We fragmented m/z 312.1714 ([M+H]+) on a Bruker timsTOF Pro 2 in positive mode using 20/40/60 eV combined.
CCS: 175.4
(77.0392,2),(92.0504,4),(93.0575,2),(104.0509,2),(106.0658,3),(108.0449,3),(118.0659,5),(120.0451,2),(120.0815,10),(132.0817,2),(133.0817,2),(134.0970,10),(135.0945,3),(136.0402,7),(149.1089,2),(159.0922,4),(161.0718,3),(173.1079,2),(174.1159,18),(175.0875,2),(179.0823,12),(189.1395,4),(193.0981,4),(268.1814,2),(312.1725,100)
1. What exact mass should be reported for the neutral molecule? 311.1634
2. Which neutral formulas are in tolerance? C18H21N3O2 (+2.4 ppm), C12H23F2N3O4 (-4.9 ppm), C13H27FNO4P (-6.6 ppm); 24 CHNOPSFCl formulas within 10 ppm
3. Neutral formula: C18H21N3O2
4. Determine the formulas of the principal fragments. 179.0823 C9H11N2O2+; 174.1159 C11H14N2+; 134.0970 C9H12N+
5. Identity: 2-[(3-methyl-4-phenylpiperazin-1-yl)methyl]pyridine-3-carboxylic acid
6. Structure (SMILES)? CC1CN(Cc2ncccc2C(=O)O)CCN1c1ccccc1
